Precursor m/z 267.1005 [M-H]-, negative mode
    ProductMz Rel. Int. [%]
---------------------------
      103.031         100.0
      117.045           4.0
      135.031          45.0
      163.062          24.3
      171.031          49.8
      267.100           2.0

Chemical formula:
C13H12N6O
Top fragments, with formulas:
171.031 C8H3N4O-, 163.062 C7H7N4O-, 135.031 C5H3N4O-, 103.031 C6H3N2-
Compound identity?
5-cyano-N-{5H,6H,7H,8H-[1,2,4]triazolo[4,3-a]pyridin-3-yl}pyridine-2-carboxamide
Structure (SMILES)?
N#Cc1ccc(C(=O)Nc2nnc3n2CCCC3)nc1
MS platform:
Bruker timsTOF Pro 2
Energy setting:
40 eV
Collision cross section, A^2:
167.1
